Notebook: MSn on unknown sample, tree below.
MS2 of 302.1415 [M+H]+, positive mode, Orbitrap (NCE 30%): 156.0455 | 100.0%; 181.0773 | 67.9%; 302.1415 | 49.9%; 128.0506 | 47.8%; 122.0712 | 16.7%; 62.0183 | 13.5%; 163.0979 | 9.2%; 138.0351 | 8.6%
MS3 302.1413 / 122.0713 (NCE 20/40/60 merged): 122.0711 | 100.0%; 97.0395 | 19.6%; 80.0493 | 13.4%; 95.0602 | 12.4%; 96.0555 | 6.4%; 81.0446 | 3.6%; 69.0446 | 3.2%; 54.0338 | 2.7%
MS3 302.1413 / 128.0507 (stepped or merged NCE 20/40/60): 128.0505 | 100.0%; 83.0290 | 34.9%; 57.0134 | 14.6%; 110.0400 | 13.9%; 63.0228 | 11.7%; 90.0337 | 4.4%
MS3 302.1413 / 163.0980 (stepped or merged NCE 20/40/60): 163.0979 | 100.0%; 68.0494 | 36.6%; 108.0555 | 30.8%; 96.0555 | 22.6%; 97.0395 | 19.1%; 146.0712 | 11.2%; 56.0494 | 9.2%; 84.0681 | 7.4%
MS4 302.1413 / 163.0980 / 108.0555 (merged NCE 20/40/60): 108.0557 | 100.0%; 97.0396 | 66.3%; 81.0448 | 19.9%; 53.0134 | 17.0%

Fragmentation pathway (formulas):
C15H17FN5O+, minus C9H9FN2O gives C6H8N3+
C15H17FN5O+, minus C7H6FNO gives C8H11N4+, minus C3H5N gives C5H6N3+
Formula	C15H16FN5O
Smiles	Cc1cc(F)cnc1C(=O)N1CCN(c2ncccn2)CC1
